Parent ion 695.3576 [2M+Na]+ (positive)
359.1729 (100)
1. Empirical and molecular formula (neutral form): C21H24N2O2
2. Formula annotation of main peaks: 359.1729 C21H24N2NaO2+
3. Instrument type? Bruker timsTOF Pro 2
4. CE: 20 eV
5. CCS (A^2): 262.2
